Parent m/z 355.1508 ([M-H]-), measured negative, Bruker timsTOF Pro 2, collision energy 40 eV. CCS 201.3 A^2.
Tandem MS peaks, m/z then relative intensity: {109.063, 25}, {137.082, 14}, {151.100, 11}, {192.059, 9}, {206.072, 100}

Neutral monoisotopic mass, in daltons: 356.1572
Which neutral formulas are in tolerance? C10H25FN8OS2 (+1.1 ppm), C15H19F3N6O (+2.3 ppm), C20H21F5 (+4.9 ppm), C25H24S (-5.0 ppm), C16H25ClN4O3 (-9.7 ppm); 68 CHNOPSFCl formulas within 10 ppm
What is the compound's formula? C15H19F3N6O
Predicted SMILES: CCc1nc(CN2CCC(c3nc(C4CC4)no3)(C(F)(F)F)C2)n[nH]1
